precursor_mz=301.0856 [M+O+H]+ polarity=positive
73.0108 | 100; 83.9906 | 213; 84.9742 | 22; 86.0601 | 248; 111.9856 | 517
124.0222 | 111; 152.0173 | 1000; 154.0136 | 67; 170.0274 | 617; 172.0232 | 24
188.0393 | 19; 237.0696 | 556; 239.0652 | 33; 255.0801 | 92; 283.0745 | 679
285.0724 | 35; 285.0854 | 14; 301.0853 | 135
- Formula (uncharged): C12H16N2O4S
- Give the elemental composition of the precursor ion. C12H17N2O5S+
- Which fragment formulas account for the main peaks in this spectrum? 283.0745 C12H15N2O4S+; 237.0696 C11H13N2O2S+; 152.0173 C7H6NOS+
- SMILES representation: CC(C)c1nc(C(=O)N2CCOCC2C(=O)O)cs1
- Which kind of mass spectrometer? Bruker timsTOF Pro 2
- Energy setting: stepped 20/40/60 eV
- CCS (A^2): 166.8
